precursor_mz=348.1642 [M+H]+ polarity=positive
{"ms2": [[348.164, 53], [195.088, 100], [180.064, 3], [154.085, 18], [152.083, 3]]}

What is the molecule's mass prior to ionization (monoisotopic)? 347.1569. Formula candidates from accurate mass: C14H20F3N5O2 (0.0 ppm), C9H21ClF3N9 (+2.5 ppm), C10H22N9O3P (-4.0 ppm), C12H26FNO9 (-6.4 ppm); 48 CHNOPSFCl formulas within 10 ppm. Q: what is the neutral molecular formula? C14H20F3N5O2. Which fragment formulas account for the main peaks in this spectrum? 195.088 C8H11N4O2+; 154.085 C6H11F3N+. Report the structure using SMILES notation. O=C(NCc1nnc(C2CCCO2)[nH]1)N1CCCC(C(F)(F)F)C1. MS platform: Bruker timsTOF Pro 2. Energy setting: 20 eV. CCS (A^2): 176.1.
